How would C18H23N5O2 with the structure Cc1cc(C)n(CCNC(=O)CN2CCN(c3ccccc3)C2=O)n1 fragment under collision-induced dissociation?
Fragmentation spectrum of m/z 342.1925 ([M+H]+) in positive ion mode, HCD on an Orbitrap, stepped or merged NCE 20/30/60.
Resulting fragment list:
- small peaks: 147.092, 130.065
- mid-size peaks: 203.082, 56.049
- big peaks: 342.192, 246.124, 175.087
